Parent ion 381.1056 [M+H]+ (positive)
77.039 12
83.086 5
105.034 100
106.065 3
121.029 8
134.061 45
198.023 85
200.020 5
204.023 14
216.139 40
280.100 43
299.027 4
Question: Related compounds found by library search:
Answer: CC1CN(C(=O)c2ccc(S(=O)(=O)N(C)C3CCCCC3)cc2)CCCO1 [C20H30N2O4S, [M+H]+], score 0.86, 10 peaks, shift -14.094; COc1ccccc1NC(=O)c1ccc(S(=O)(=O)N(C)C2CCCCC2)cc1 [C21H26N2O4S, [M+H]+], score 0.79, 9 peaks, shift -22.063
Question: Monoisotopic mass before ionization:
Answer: 380.0977
Question: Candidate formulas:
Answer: C16H20N4O3S2 (+1.7 ppm), C10H18Cl2N10O2 (-2.1 ppm), C25H17O2P (+4.5 ppm); 166 CHNOPSFCl formulas within 10 ppm
Question: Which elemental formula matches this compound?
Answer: C16H20N4O3S2
Question: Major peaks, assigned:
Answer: 280.100 C14H18NO3S+; 198.023 C8H8NO3S+; 105.034 C7H5O+
Question: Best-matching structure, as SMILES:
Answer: CN(C1CCCCC1)S(=O)(=O)c1ccc(C(=O)Nc2nncs2)cc1
Question: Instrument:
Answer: Bruker timsTOF Pro 2
Question: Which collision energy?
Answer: 40 eV
Question: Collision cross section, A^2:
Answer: 201.5
